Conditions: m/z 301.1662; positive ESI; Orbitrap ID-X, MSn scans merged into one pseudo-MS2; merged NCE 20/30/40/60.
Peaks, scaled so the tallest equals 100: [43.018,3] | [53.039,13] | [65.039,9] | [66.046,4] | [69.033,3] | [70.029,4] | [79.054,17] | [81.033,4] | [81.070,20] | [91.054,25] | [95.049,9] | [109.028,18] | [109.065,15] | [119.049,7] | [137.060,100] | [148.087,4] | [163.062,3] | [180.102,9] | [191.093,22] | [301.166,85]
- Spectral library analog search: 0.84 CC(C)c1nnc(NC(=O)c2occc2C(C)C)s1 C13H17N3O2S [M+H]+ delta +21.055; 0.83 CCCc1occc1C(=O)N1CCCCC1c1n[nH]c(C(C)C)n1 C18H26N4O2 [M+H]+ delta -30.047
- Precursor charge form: [M+H]+
- Neutral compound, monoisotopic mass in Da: 300.1586
- Determine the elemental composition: C16H20N4O2
- Major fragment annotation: 191.093 C9H11N4O+; 137.060 C8H9O2+; 91.054 C7H7+; 81.070 C6H9+; 79.054 C6H7+
- Structure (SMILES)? CC(C)c1ccoc1C(=O)N1CCN(c2cccnn2)CC1
